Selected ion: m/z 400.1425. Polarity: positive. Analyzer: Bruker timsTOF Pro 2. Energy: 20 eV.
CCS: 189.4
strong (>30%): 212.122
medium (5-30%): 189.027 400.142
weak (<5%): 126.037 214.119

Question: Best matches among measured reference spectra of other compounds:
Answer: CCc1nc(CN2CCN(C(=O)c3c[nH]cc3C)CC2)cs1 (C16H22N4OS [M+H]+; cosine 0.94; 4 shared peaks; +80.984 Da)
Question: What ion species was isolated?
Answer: [M+H]+
Question: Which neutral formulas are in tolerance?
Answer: C11H20ClF2N9O3 (+1.6 ppm), C17H20F3N5OS (+2.9 ppm), C21H25Cl2F2N (+5.0 ppm), C18H26ClN3O3S (-7.8 ppm), C15H29NO7S2 (-8.3 ppm); 135 CHNOPSFCl formulas within 10 ppm
Question: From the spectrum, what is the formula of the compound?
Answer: C17H20F3N5OS
Question: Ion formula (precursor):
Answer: C17H21F3N5OS+
Question: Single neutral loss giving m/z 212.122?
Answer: C7H3F3N2O
Question: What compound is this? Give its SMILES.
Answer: CCc1nc(CN2CCN(C(=O)Nc3ccc(C(F)(F)F)nc3)CC2)cs1
